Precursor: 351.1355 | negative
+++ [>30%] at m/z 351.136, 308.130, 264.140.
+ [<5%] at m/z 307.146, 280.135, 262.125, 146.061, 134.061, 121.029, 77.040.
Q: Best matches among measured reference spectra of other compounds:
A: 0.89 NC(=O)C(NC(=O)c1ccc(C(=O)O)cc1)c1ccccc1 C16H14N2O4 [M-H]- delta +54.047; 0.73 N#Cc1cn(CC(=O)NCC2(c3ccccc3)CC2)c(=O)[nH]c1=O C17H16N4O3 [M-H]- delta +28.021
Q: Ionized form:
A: [M-H]-
Q: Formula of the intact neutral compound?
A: C20H20N2O4
Q: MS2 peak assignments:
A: 308.130 C19H18NO3-; 307.146 C19H19N2O2-; 264.140 C18H18NO-
Q: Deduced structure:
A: NC(=O)C1(c2ccccc2)CCN(C(=O)c2ccc(C(=O)O)cc2)CC1
Q: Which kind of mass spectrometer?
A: Bruker timsTOF Pro 2
Q: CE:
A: stepped 20/40/60 eV
Q: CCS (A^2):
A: 200.3
